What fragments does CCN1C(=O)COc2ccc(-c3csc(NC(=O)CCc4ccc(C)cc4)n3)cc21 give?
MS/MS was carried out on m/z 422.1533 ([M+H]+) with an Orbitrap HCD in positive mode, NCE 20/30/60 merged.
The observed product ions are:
+++ [>30%]: 276.0798 [C13H14N3O2S+]
++ [5-30%]: 422.1533 [C23H24N3O3S+],248.0484 [C11H10N3O2S+],105.0695 [C8H9+]
+ [<5%]: 234.0584,119.0851 [C9H11+],149.0052,249.0686,220.0536 [C10H10N3OS+],178.0318,206.0266,161.0706,190.0860
